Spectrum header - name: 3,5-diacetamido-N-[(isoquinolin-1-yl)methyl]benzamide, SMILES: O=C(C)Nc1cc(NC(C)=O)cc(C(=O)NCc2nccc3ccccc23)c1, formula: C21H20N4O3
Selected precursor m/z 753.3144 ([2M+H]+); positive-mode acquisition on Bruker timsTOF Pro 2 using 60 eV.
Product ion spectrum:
142.0652 : 14
191.0841 : 2
219.0772 : 100
359.1500 : 24
377.1602 : 71
CCS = 265.2
